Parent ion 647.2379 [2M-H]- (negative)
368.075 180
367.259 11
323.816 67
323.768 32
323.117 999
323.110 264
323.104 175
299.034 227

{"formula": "C17H16N4O3", "instrument": "Bruker timsTOF Pro 2", "collision_energy": "20 eV", "ccs": "248.7"}
